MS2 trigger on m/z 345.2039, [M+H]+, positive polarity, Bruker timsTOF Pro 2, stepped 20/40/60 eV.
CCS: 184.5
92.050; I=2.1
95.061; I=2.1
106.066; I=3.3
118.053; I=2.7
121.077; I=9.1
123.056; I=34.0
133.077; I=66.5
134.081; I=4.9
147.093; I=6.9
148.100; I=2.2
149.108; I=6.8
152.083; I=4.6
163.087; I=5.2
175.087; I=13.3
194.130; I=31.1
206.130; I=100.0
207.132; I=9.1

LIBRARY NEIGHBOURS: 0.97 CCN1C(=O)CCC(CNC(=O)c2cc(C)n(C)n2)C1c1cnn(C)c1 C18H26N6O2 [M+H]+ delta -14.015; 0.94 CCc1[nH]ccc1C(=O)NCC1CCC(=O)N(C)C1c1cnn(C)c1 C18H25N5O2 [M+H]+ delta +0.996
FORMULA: C17H24N6O2
PRECURSOR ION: C17H25N6O2+
GROUPS: amide, lactam, pyrazole
SMILES: O=C1CCC(CNC(=O)c2cc(C)n(C)n2)C(c2cnn(C)c2)N1C
